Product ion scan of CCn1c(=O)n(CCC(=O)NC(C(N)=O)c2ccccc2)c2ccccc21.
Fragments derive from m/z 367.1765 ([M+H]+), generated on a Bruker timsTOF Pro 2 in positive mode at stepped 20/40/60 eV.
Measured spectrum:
mz: 175.087, int: 999 C10H11N2O+
mz: 217.098, int: 838 C12H13N2O2+
mz: 119.061, int: 132 C7H7N2+
mz: 147.056, int: 101 C8H7N2O+
mz: 163.087, int: 55 C9H11N2O+
mz: 322.156, int: 36 C19H20N3O2+
mz: 106.066, int: 31 C7H8N+
mz: 350.151, int: 31 C20H20N3O3+
Ion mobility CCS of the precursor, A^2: 190.0
